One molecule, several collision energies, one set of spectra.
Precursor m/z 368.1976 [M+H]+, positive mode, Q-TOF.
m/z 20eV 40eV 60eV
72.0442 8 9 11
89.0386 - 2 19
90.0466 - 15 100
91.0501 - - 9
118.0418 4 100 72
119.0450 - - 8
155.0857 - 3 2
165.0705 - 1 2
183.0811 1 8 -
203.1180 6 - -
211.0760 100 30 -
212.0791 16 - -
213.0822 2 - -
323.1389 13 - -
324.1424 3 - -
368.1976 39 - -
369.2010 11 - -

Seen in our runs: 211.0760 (C14H11O2+) tops the low-energy scan, 90.0466 (C7H6+) tops the high-energy scan.
fragments: 323.1389 C19H19N2O3+, 211.0760 C14H11O2+, 118.0418 C6H4N3+, 90.0466 C7H6+, 89.0386 C7H5+, 72.0442 C3H6NO+
formula: C21H25N3O3
smiles: N1(C(=O)N(C)C)CCN(C(=O)c2ccc(COc3ccccc3)cc2)CC1
